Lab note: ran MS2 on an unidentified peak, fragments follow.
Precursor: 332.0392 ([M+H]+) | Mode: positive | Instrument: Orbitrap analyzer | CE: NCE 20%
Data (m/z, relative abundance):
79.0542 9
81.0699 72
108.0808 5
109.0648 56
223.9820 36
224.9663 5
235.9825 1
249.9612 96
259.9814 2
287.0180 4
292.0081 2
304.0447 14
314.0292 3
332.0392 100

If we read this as [M+H]+, the neutral should be 332.0392 - 1.0073 = 331.0319 Da.
The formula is C15H14BrN3O (-0.3 ppm, RDBE 10).
Diagnostic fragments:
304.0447 C14H15BrN3+, loss of carbon monoxide (CO)
249.9612 C9H5BrN3O+, loss of C6H10
223.9820 C8H7BrN3+, loss of C7H8O
109.0648 C7H9O+, loss of C8H6BrN3
81.0699 C6H9+, loss of C9H6BrN3O
Fragmentation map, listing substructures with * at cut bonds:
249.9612 *C(=O)Nc1ccc2cc(Br)cnc2n1
223.9820 *Nc1ccc2cc(Br)cnc2n1
109.0648 *C(=O)C1(C)CC(=C)C1
81.0699 *C1(C)CC(=C)C1
We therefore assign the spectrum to c1nc2nc(NC(=O)C3(C)CC(=C)C3)ccc2cc1Br, a compound of formula C15H14BrN3O.
